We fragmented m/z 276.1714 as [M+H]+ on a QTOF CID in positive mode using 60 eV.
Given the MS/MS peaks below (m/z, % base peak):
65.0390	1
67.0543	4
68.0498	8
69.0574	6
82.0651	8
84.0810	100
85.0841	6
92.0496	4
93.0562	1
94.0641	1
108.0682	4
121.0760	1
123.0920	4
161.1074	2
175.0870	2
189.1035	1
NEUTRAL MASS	275.1634
PRECURSOR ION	C15H22N3O2+
FRAGMENTS	84.0810 C5H10N+; 82.0651 C5H8N+; 68.0498 C4H6N+
FORMULA	C15H21N3O2
RDBE	7
GROUPS	amide, pyridine, pyrrolidine
SMILES	CC1(C(=O)N(C)c2ccc(C)cn2)CCN(C(C)=O)C1
